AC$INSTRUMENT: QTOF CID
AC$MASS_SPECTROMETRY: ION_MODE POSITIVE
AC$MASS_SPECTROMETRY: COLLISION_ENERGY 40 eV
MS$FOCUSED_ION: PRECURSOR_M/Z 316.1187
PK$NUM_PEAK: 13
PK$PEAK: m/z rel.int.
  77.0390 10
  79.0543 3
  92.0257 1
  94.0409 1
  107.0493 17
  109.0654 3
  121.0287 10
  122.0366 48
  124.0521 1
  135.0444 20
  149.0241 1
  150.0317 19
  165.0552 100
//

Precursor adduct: [M+H]+. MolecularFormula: C17H17NO5. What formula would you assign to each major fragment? 165.0552 C9H9O3+; 135.0444 C8H7O2+; 122.0366 C7H6O2+. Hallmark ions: 135.0444 = methylenedioxybenzyl or methoxybenzoyl, 77.0390 = phenyl. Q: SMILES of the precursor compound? COc1cccc(C(=O)NCc2ccc(C(=O)O)cc2)c1OC.
